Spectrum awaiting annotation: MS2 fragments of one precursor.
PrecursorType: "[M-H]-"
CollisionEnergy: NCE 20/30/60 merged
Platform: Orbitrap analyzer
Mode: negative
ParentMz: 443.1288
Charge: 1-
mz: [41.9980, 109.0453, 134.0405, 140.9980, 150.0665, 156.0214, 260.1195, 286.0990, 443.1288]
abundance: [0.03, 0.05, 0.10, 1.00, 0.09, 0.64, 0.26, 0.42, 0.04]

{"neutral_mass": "444.1364", "precursor_ion": "C22H21ClFN4O3-", "fragments": "150.0665 C7H8N3O-, 109.0453 C7H6F-", "formula": "C22H22ClFN4O3", "smiles": "COc1ccc(Cl)cc1NC(=O)N1CCCC(c2nnc(Cc3ccc(F)cc3)o2)C1"}
